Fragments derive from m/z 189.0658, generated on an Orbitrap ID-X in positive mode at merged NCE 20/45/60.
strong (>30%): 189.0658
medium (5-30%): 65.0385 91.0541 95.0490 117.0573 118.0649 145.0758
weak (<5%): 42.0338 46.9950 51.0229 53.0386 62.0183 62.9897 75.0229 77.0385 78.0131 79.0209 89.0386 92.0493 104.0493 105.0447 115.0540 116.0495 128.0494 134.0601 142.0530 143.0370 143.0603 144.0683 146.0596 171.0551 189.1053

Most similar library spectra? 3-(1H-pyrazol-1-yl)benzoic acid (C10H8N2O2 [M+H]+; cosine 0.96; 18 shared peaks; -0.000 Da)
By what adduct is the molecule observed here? [M+H]+
Elemental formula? C10H8N2O2
Major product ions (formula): 145.0758 C9H9N2+; 143.0603 C9H7N2+; 95.0490 C6H7O+
In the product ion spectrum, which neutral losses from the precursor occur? CO2 (carbon dioxide) to 145.0758, CH2O2 (formic acid (or H2O + CO)) to 143.0603
Candidate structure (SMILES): c1(-n2cccn2)ccc(C(=O)O)cc1
Chemical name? 4-(1H-Pyrazol-1-yl)benzoic acid
